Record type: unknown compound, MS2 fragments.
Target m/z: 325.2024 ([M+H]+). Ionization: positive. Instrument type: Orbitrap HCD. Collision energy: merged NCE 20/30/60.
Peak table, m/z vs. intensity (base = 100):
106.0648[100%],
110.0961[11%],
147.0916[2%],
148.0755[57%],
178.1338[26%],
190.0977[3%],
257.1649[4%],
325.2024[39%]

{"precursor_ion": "C19H25N4O+", "formula": "C19H24N4O", "rdbe": "10", "groups": "amide, tertiary amine, benzene ring, piperidine, pyrrolidine, pyrazole", "smiles": "CC(=O)Nc1ccc(CN2C3CCC2CC(n2cccn2)C3)cc1"}
